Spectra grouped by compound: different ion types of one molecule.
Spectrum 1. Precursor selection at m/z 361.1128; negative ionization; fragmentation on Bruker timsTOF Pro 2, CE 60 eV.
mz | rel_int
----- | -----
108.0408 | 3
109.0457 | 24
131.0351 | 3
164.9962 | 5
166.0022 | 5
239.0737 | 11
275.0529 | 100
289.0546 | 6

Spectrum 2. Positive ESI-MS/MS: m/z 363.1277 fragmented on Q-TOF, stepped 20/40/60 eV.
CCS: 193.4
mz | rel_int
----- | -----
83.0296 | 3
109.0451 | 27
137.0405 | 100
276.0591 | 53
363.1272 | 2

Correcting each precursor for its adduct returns 362.1201 from 361.1128 as [M-H]-; 362.1204 from 363.1277 as [M+H]+.
Predicted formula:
C19H20ClFN2O2
Give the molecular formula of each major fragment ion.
from the [M+H]+ precursor, 276.0591 C15H12ClFNO+; 137.0405 C8H6FO+; 109.0451 C7H6F+
Structure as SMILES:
Cc1cc(C(=O)Nc2ccc(CN3CCOCC3)c(Cl)c2)ccc1F
